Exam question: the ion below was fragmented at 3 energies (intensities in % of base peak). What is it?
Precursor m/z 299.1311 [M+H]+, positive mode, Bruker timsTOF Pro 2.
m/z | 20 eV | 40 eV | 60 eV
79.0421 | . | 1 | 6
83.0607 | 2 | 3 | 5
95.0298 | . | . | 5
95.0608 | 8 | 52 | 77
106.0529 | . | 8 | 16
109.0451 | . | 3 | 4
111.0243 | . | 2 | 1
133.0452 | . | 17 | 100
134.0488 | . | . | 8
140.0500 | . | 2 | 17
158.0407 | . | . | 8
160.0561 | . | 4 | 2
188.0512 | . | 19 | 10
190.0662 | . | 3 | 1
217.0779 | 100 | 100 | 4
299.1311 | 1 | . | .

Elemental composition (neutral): C16H15FN4O. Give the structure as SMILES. Cn1cc(CNc2ccc(Oc3ccc(F)cc3)cn2)cn1.
